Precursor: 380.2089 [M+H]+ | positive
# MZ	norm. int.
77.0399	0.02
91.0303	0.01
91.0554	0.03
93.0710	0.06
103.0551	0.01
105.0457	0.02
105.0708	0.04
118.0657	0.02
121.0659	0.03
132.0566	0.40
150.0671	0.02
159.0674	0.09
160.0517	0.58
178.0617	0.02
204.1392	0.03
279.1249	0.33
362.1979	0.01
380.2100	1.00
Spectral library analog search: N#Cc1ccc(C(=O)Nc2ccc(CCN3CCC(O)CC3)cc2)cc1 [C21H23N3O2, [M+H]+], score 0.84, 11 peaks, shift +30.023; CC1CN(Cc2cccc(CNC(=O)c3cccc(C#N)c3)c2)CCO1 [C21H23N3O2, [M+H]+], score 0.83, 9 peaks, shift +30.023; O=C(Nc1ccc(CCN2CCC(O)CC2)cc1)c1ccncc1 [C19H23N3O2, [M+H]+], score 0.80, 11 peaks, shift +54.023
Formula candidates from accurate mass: C21H25N5O2 (+2.1 ppm), C17H30FNO7 (+2.6 ppm), C15H29F4NO5 (+9.1 ppm); 43 CHNOPSFCl formulas within 10 ppm
Neutral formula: C21H25N5O2
Characteristic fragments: 91.0554 = benzyl/tropylium, 77.0399 = phenyl
Structure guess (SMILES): Cn1cnc2c(C(=O)NCc3ccccc3CN3CCCC3CO)ccnc21
Instrument: Bruker timsTOF Pro 2
Which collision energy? stepped 20/40/60 eV
Collision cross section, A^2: 191.6
